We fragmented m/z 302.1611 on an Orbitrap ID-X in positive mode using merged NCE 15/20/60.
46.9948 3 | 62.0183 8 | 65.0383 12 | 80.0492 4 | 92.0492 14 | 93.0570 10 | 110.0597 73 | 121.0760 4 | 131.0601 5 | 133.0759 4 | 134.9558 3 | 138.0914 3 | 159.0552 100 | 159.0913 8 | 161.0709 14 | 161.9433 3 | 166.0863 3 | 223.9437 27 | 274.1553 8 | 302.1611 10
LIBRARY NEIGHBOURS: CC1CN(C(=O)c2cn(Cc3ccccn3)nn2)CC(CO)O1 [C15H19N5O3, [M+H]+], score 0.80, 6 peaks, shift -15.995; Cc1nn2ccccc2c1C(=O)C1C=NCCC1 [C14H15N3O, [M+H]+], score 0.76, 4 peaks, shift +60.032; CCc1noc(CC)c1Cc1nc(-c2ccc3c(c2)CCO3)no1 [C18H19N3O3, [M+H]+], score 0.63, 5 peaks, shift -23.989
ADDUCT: [M+H]+
NEUTRAL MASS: 301.1539
CANDIDATE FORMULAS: C15H19N5O2 (-0.2 ppm), C12H20FN5O3 (-4.0 ppm), C14H23NO6 (+4.3 ppm), C12H25F2NO3S (+5.0 ppm); 12 CHNOPSFCl formulas within 5 ppm
FORMULA: C15H19N5O2
FRAGMENTS: 110.0597 C6H8NO+; 92.0492 C6H6N+; 65.0383 C5H5+
GROUPS: amide, pyridine
SMILES: CC1CCOCCN1C(=O)c1cn(Cc2ccccn2)nn1
